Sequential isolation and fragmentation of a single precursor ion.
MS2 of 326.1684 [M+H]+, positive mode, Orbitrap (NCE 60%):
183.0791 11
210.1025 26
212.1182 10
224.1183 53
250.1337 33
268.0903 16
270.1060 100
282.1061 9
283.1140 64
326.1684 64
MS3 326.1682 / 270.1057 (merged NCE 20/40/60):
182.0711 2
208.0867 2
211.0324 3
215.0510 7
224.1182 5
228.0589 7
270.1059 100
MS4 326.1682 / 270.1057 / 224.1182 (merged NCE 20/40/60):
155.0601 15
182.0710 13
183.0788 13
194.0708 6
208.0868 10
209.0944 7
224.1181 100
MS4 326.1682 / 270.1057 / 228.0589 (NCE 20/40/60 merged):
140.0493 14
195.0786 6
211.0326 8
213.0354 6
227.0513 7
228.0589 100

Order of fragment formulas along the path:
C19H24N3S+, minus C4H8 gives C15H16N3S+, minus CH2S gives C14H14N3+
C19H24N3S+, minus C4H8 gives C15H16N3S+, minus C3H6 gives C12H10N3S+
What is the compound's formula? C19H23N3S. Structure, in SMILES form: CCCCc1ccc(-c2c(C#N)c(N)nc3c2CCCCC3)s1.
